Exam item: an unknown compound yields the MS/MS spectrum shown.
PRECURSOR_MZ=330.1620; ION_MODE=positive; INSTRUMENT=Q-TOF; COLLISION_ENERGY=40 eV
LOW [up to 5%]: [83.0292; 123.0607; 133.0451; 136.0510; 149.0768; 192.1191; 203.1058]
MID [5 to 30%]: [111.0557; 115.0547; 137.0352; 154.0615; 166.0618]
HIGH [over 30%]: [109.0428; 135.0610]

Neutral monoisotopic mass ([M+H]+): 330.1620 - 1.0073 = 329.1547 Da
Accurate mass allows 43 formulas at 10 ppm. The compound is C18H20FN3O2 (+2.3 ppm, 10 rings plus double bonds).
Peak-by-peak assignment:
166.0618 C7H8N3O2+, loss of C11H13F
154.0615 C6H8N3O2+, loss of C12H13F
149.0768 C10H10F+, loss of C8H11N3O2
137.0352 C6H5N2O2+, loss of C12H16FN
135.0610 C9H8F+, loss of C9H13N3O2
123.0607 C8H8F+, loss of C10H13N3O2
115.0547 C9H7+, loss of C9H14FN3O2
111.0557 C5H7N2O+, loss of C13H14FNO
Rough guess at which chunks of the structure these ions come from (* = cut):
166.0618 *CN(*)C(=O)c1ccnc(OC)n1
154.0615 *N(*)C(=O)c1ccnc(OC)n1
149.0768 *CCC(*)Cc1ccccc1F
137.0352 *C(=O)c1ccnc(OC)n1
We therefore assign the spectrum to COc1nccc(C(=O)N2CCCCC2Cc2ccccc2F)n1, a compound of formula C18H20FN3O2.
Without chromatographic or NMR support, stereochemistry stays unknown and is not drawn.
